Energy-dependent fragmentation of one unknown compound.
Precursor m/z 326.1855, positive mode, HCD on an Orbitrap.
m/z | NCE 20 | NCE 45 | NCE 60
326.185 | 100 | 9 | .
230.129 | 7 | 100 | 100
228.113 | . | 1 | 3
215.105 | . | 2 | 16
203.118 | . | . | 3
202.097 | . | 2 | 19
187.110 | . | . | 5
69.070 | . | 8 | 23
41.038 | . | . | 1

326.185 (C19H24N3O2+) rules the low-energy spectrum, and 230.129 (C13H16N3O+) rules the high-energy one.
- Name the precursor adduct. [M+H]+
- Empirical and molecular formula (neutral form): C19H23N3O2
- Compound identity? 8-CYCLOPENTANECARBONYL-2-(3-METHOXYPHENYL)-5H,6H,7H,8H-IMIDAZO[1,2-A]PYRIMIDINE
- Structure, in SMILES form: COc1cccc(-c2cn3c(n2)N(C(=O)C2CCCC2)CCC3)c1
